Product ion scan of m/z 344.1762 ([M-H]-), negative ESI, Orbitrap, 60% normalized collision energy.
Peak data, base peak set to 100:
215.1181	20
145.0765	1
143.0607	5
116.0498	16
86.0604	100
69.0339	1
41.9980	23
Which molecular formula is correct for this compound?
C22H23N3O
Canonical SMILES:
CCCC(=O)N(Cc1cccc2[nH]ccc12)Cc1cccc2[nH]ccc12
